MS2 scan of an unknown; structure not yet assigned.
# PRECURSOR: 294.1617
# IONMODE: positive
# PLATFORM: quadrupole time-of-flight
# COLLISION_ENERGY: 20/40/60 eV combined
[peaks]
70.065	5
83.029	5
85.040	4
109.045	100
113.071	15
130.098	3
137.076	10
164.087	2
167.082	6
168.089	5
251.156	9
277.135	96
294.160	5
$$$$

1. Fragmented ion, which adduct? [M+H]+
2. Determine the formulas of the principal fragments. 277.135 C15H18FN2O2+; 251.156 C14H20FN2O+; 168.089 C8H12N2O2+; 167.082 C8H11N2O2+; 137.076 C9H10F+; 113.071 C5H9N2O+; 109.045 C7H6F+; 70.065 C4H8N+
3. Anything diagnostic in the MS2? 109.045 = fluorobenzyl; 70.065 = pyrrolinium (proline/pyrrolidine immonium)
4. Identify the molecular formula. C15H20FN3O2
5. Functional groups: amide; urea; benzene ring; pyrrolidine; aryl fluoride
6. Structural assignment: C(N)(=O)N1CCC(NC(=O)C(C)Cc2cccc(F)c2)C1
